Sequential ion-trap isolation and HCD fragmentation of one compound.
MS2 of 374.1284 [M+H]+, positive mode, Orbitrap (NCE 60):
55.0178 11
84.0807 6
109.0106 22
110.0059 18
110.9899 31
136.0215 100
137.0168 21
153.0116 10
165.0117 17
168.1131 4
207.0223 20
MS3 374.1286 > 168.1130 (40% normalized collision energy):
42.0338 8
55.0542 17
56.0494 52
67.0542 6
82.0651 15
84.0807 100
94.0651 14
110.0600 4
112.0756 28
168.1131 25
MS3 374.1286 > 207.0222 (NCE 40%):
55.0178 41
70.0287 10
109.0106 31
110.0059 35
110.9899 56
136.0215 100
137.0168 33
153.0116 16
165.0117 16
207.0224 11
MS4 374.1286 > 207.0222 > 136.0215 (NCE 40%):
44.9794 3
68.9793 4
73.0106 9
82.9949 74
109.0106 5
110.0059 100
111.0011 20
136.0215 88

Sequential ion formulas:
C17H20N5O3S+ -(C9H6N2O2S)-> C8H14N3O+
C17H20N5O3S+ -(C8H13N3O)-> C9H7N2O2S+
FORMULA: C17H19N5O3S
SMILES: Cc1noc(C2CCN(C(=O)CCc3nnc(-c4ccsc4)o3)CC2)n1
